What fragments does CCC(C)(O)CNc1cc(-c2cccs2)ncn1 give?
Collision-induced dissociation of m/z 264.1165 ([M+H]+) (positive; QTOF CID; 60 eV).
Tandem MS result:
90.0343 : 8 / 108.0035 : 9 / 109.0113 : 12 / 110.0070 : 63 / 134.0068 : 100 / 136.0225 : 17 / 151.0334 : 12 / 161.0178 : 11 [C8H5N2S+] / 173.0304 : 5 / 175.0349 : 7 [C9H7N2S+] / 176.0406 : 6 / 178.0441 : 7 [C8H8N3S+] / 186.0380 : 6 / 189.0494 : 18 / 190.0456 : 12 [C9H8N3S+] / 200.0417 : 7 [C11H8N2S+] / 215.0647 : 12 [C12H11N2S+] / 216.0608 : 13 [C11H10N3S+] / 230.0747 : 6 [C12H12N3S+]
